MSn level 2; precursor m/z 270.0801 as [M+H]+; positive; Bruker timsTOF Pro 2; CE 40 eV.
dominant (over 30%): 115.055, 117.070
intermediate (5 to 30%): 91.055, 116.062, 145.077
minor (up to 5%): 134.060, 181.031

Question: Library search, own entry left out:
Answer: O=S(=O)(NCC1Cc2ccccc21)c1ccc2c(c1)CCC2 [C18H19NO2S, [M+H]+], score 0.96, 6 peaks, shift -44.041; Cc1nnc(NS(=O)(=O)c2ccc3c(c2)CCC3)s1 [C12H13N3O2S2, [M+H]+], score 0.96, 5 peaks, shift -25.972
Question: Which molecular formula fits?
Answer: C12H15NO4S
Question: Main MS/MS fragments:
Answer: 117.070 C9H9+; 116.062 C9H8+; 115.055 C9H7+; 91.055 C7H7+
Question: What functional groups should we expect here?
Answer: carboxylic acid; sulfonamide; benzene ring
Question: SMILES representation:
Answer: CN(CC(=O)O)S(=O)(=O)c1ccc2c(c1)CCC2
